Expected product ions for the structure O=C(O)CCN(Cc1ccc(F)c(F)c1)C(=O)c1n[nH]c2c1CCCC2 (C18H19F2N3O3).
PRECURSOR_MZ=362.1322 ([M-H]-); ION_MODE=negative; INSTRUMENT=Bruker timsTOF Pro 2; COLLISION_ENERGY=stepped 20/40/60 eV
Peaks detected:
# ABUNDANT [above 30% of base peak]
290.1118 [C15H14F2N3O-]
# LESS ABUNDANT [5-30%]
121.0772 [C7H9N2-]
# LOW ABUNDANCE [below 5%]
119.0615 [C7H7N2-] / 140.0319 [C7H4F2N-] / 168.0267 [C8H4F2NO-] / 362.1342 [C18H18F2N3O3-]
CCS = 187.9
